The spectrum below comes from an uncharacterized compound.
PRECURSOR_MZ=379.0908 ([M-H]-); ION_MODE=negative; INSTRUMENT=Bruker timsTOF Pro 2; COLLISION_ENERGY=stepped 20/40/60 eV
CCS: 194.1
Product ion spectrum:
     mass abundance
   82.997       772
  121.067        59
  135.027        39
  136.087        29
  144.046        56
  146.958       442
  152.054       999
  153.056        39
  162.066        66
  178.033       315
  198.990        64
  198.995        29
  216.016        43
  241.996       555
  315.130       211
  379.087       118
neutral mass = 380.0977
precursor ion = C16H19N4O3S2-
fragments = 241.996 C9H8NO3S2-; 152.054 C8H10NS-; 82.997 C4H3S-
formula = C16H20N4O3S2
rdbe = 9
groups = sulfone; urea; thiophene; pyrazole
smiles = CC1CC(NC(=O)Nc2cn(C)nc2C2CC2)c2ccsc2S1(=O)=O
